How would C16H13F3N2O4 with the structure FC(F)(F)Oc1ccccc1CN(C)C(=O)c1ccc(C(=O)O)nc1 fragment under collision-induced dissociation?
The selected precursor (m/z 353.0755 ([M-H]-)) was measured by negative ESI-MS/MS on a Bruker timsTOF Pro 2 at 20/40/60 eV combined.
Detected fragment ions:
M [5-30%]: [134.049 [C7H6N2O-], 252.064]
S [30-100%]: [84.991 [CF3O-], 309.086 [C15H12F3N2O2-], 353.077 [C16H12F3N2O4-]]
